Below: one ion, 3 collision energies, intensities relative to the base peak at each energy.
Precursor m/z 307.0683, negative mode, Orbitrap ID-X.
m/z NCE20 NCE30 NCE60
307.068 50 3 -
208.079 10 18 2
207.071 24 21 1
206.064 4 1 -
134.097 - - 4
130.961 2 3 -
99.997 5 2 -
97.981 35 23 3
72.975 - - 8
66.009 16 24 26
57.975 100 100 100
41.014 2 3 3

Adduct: [M-H]-
Assigned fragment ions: 97.981 C2N3S-, 57.975 CNS-
What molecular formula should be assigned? C13H16N4OS2
Structure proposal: CCc1cccc(C)c1NC(=O)CSc1nnc(N)s1
Q: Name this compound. 2-[(5-amino-1,3,4-thiadiazol-2-yl)sulfanyl]-N-(2-ethyl-6-methylphenyl)acetamide
